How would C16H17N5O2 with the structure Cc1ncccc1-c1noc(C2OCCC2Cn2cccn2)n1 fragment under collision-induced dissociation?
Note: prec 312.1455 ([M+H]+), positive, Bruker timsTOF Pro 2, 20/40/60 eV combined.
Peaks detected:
peak | Mass | intensity | assignment
---: | ---: | ---: | ---:
1 | 78.034 | 2 | C5H4N+
2 | 83.049 | 50 | C5H7O+
3 | 92.050 | 5 | C6H6N+
4 | 103.030 | 3 | C6H3N2+
5 | 107.061 | 3 | C6H7N2+
6 | 117.045 | 5 | C7H5N2+
7 | 118.053 | 4 | C7H6N2+
8 | 119.061 | 63 | C7H7N2+
9 | 133.064 | 3 | 
10 | 134.072 | 9 | C7H8N3+
11 | 144.056 | 5 | C8H6N3+
12 | 146.072 | 8 | C8H8N3+
13 | 151.087 | 9 | C8H11N2O+
14 | 160.051 | 5 | C8H6N3O+
15 | 162.067 | 2 | C8H8N3O+
16 | 312.146 | 100 | C16H18N5O2+
CCS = 172.8
